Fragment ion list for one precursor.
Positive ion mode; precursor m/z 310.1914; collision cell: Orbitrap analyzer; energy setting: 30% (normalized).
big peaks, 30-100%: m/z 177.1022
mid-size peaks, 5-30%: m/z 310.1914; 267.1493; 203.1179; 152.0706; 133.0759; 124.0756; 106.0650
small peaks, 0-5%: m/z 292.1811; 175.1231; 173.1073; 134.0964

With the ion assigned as [M+H]+, the free molecule has mass 310.1914 - 1.0073 = 309.1841.
Only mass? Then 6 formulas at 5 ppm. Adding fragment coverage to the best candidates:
C19H23N3O 0.0 ppm, 93%
C11H25ClFN7 -0.9 ppm, 4%
C9H21F2N9O +1.3 ppm, 79%
C16H24FN3O2 -3.7 ppm, 94%
C14H23F4N3 +4.2 ppm, 0%
Tie-break: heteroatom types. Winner C19H23N3O (0.0 ppm, RDBE 10); runner-up C16H24FN3O2 needs more element kinds.
Consistent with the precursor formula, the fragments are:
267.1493 C17H19N2O+, loss of C2H5N
203.1179 C12H15N2O+, loss of C7H9N
177.1022 C10H13N2O+, loss of C9H11N
133.0759 C8H9N2+, loss of C11H15NO
106.0650 C7H8N+, loss of C12H16N2O
Verdict: CCc1cccnc1C(=O)N1CCN(c2cccc(C)c2)CC1 (formula C19H23N3O).
